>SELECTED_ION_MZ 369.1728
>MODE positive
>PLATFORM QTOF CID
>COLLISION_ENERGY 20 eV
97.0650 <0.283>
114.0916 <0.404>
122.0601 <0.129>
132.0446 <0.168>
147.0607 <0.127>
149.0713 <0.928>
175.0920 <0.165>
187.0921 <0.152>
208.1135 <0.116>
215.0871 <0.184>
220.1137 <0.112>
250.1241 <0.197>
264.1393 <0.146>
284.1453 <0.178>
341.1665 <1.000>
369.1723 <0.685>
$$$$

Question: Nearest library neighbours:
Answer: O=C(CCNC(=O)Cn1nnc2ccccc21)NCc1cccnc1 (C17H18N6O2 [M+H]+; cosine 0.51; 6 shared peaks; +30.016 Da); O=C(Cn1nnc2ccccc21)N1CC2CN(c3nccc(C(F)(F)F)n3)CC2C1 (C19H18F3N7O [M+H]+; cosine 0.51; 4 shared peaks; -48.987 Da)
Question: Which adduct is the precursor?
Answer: [M+H]+
Question: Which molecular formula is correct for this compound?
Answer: C20H21FN4O2
Question: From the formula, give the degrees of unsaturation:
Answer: 12
Question: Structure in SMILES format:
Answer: O1CCC(CNC(=O)Cn2nnc3ccccc32)(c2cccc(F)c2)CC1
